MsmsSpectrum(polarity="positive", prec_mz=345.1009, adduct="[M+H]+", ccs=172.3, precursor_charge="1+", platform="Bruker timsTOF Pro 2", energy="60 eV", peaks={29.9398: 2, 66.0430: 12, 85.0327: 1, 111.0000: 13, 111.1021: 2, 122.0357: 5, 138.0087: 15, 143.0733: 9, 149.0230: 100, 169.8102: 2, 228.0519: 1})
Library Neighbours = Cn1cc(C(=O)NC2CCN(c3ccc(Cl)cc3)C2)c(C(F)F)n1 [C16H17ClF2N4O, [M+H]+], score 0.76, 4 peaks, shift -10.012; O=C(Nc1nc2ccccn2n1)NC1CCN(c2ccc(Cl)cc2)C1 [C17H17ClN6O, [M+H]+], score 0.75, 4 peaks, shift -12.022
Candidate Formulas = C15H18ClFN2O4 (-0.8 ppm), C18H17ClN2O3 (+2.5 ppm), C10H22Cl2N6OS (-4.8 ppm), C23H17ClO (-9.2 ppm); 93 CHNOPSFCl formulas within 10 ppm
Formula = C18H17ClN2O3
Smiles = O=C(NC1CCN(c2cccc(Cl)c2)C1)c1cccc2c1OCO2
